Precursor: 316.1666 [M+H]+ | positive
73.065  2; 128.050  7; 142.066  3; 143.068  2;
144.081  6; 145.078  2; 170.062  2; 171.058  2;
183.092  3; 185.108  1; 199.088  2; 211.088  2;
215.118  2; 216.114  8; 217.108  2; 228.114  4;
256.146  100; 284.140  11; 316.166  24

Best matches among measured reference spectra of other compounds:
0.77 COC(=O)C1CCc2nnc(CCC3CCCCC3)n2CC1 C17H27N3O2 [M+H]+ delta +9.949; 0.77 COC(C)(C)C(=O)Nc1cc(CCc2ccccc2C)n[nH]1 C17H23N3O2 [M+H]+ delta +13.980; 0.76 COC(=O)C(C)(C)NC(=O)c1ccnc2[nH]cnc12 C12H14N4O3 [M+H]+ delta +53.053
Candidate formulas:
C10H21N9OS (+1.1 ppm), C9H23ClFN7O2 (+2.4 ppm), C8H23FN7O3P (+2.9 ppm), C17H21N3O3 (+3.3 ppm), C22H21NO (-9.5 ppm); 33 CHNOPSFCl formulas within 10 ppm
Which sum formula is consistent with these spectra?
C17H21N3O3
Substructures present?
amide, methoxy, benzene ring, pyridine
Which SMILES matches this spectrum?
CCNC(=O)c1cc(NC(=O)C(C)(C)OC)nc2ccccc12
Which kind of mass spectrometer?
Bruker timsTOF Pro 2
Which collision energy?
stepped 20/40/60 eV
Collision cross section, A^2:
181.2
